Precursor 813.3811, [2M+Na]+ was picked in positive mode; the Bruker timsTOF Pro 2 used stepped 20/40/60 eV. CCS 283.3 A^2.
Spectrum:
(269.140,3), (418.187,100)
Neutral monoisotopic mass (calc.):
395.1957
What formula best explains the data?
C21H25N5O3
Propose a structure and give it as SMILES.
N(C(=O)CCN1C(=O)COc2ccccc21)c1ccc(N2CCN(C)CC2)cn1
